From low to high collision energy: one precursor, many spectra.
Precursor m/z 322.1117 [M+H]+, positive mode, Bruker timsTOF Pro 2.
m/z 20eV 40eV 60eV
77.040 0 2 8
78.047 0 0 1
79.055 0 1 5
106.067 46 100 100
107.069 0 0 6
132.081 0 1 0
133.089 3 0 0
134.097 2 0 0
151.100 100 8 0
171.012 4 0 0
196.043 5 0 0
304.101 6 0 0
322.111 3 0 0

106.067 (C7H8N+) becomes the base peak at high energy, while 151.100 (C9H13NO+) holds that role at low energy.
- What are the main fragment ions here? 151.100 C9H13NO+, 106.067 C7H8N+
- Predicted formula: C16H19NO4S
- Structure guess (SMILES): COc1ccccc1S(=O)(=O)N(CC(C)O)c1ccccc1
